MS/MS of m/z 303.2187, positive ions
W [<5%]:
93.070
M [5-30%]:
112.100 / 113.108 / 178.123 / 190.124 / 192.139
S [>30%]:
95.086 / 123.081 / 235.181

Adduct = [M+H]+
Neutral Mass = 302.2107
Formula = C17H26N4O
Fragments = 235.181 C14H23N2O+, 190.124 C12H16NO+, 123.081 C8H11O+, 112.100 C6H12N2+, 95.086 C7H11+
Smiles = CCN1CCN(C(=O)C2=CCCCCC2)CC1c1ncc[nH]1
Instrument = Bruker timsTOF Pro 2
Collision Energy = 40 eV
Ccs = 174.6
